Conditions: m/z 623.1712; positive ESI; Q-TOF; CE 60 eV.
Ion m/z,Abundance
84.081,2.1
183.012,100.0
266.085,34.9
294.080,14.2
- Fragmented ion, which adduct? [2M+H]+
- What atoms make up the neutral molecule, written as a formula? C14H17NO5S
- What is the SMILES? CS(=O)(=O)c1cccc(C(=O)N2CCCC(C(=O)O)C2)c1
